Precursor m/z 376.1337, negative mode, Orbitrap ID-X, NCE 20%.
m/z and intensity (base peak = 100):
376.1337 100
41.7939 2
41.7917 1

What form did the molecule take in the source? [M-H]-
Candidate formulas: C18H23N3O4S (+0.1 ppm), C18H21ClFN5O (-2.4 ppm), C15H30ClF2NOS2 (-4.1 ppm); 54 CHNOPSFCl formulas within 5 ppm
Best-fit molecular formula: C18H23N3O4S
How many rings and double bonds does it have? 9
